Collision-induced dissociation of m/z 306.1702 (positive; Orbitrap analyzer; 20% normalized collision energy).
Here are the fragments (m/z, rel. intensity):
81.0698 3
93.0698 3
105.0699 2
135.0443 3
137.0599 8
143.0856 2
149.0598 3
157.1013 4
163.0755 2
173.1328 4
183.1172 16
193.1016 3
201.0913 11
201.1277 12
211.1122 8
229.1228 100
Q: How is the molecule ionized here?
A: [M+NH4]+
Q: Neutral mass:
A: 288.1362
Q: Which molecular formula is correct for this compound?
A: C17H20O4
Q: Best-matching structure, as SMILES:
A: C12CCC(=C)C3CC(OC(C)=O)C(=C)C3C1OC(=O)C2=C
Q: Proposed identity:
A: Zaluzanin D
Q: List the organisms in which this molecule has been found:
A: Zaluzania triloba, Zaluzania angusta
